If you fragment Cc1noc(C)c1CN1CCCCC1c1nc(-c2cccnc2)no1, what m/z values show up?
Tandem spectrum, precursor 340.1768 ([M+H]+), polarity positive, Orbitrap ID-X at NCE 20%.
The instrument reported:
DOMINANT (30-100%): 193.1333, 110.0598. INTERMEDIATE (5-30%): 231.1239, 340.1761, 84.0805. MINOR (0-5%): 148.0503, 68.0493.
